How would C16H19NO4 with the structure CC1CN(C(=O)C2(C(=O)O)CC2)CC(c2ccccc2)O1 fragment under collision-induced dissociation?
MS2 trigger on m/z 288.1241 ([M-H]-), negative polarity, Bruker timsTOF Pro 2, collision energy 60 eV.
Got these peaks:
mass, height, Annotation
85.029, 1.000, C4H5O2-
91.054, 0.069, C7H7-
101.039, 0.353, C8H5-
117.035, 0.316, C8H5O-
119.051, 0.404, C8H7O-
Ion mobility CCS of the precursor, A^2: 170.7
